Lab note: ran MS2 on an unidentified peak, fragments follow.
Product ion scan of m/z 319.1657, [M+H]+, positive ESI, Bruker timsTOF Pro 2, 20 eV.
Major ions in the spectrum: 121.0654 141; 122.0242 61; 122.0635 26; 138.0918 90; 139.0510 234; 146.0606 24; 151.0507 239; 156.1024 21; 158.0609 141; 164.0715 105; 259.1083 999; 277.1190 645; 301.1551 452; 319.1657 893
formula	C17H22N2O4
smiles	CC(C)Oc1cccnc1C(=O)N1CCC2(CC1)CC2C(=O)O
name	6-[3-(propan-2-yloxy)pyridine-2-carbonyl]-6-azaspiro[2.5]octane-1-carboxylic acid
